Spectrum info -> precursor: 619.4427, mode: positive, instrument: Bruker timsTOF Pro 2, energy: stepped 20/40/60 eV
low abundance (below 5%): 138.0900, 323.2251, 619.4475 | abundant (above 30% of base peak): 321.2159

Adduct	[2M+Na]+
Neutral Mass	298.2256
Formula	C16H30N2O3
Fragments	321.2159 C16H30N2NaO3+
Groups	alcohol; methoxy; urea; piperidine
Name	N-(2,2-diethyl-3-methoxycyclobutyl)-3-(hydroxymethyl)piperidine-1-carboxamide
Smiles	O(C)C1CC(NC(=O)N2CCCC(CO)C2)C1(CC)CC
